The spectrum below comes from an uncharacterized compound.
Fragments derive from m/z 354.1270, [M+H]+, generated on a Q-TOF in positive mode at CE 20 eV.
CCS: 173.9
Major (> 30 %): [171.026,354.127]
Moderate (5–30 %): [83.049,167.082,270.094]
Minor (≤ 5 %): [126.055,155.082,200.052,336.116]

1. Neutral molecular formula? C16H17F2N3O4
2. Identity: 3,6-difluoro-2-methoxy-N-{[(2S,3S)-2-(3-methyl-1,2,4-oxadiazol-5-yl)oxolan-3-yl]methyl}benzamide
3. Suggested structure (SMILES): COc1c(F)ccc(F)c1C(=O)NCC1CCOC1c1nc(C)no1
